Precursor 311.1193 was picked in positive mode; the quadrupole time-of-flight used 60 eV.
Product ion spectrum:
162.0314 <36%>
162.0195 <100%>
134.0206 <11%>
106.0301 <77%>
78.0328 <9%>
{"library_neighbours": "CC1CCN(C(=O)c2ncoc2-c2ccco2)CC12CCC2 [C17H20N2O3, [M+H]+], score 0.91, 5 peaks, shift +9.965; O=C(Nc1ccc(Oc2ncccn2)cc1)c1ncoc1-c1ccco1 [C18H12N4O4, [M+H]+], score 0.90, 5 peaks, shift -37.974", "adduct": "[M+H]+", "neutral_mass": "310.1129", "formula": "C15H16F2N2O3", "fragments": "162.0195 C8H4NO3+; 78.0328 C5H4N+", "smiles": "O=C(NCC1CCC(F)(F)CC1)c1cccc2oc(=O)[nH]c12"}
